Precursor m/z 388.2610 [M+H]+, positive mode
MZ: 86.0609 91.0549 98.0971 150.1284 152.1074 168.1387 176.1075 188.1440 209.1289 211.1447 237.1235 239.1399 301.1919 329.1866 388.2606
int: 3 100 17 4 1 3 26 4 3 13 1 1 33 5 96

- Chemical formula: C22H33N3O3
- Assign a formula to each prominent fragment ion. 301.1919 C18H25N2O2+, 211.1447 C11H19N2O2+, 176.1075 C11H14NO+, 98.0971 C6H12N+, 91.0549 C7H7+
- Which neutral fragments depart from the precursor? C4H9NO (morpholine) to 301.1919
- Structure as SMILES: CCCNC(=O)C1(NC(=O)C2CN(Cc3ccccc3)CCO2)CCCCC1
- Exam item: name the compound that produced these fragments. 4-benzyl-N-[1-(propylcarbamoyl)cyclohexyl]morpholine-2-carboxamide
- MS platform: Bruker timsTOF Pro 2
- Energy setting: 20/40/60 eV combined
- CCS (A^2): 197.2
